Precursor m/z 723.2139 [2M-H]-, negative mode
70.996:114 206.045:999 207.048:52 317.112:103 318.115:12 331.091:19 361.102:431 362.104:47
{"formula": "C18H19FN2O3S", "smiles": "Cc1nc(Cc2ccc(F)cc2)sc1C(=O)N1CCC(C)(C(=O)O)C1", "instrument": "Bruker timsTOF Pro 2", "collision_energy": "60 eV", "ccs": "256.8"}
